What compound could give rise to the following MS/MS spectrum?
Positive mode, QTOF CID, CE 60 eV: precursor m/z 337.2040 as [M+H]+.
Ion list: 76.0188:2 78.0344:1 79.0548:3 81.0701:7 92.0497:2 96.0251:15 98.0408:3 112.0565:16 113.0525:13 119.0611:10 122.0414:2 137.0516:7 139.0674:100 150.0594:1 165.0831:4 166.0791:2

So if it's [M+H]+, the molecule itself is 337.2040 - 1.0073 = 336.1967 Da.
Taking C17H25FN4O2 from the 27 candidates at 10 ppm (+1.7 ppm error, RDBE 7).
My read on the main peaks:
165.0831 C9H10FN2+, loss of C8H16N2O2
139.0674 C7H8FN2+, loss of C10H18N2O2
137.0516 C7H6FN2+, loss of C10H20N2O2
113.0525 C5H6FN2+, loss of C12H20N2O2
98.0408 C5H5FN+, loss of C12H21N3O2
96.0251 C5H3FN+, loss of C12H23N3O2
81.0701 C6H9+, loss of C11H17FN4O2
79.0548 C6H7+, loss of C11H19FN4O2
Which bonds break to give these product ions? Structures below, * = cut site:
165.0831 *CCN(CC*)c1ncccc1F
113.0525 *N(*)c1ncccc1F
98.0408 *c1ncccc1F
96.0251 *c1ncccc1F
With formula C17H25FN4O2, the structure that explains the spectrum is COC1CCC(NC(=O)N2CCN(c3ncccc3F)CC2)CC1.
